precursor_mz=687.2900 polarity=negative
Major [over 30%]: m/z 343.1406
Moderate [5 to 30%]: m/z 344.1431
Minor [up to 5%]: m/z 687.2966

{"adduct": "[2M-H]-", "formula": "C17H20N4O4", "fragments": "343.1406 C17H19N4O4-", "instrument": "Bruker timsTOF Pro 2", "collision_energy": "20 eV", "ccs": "252.8"}
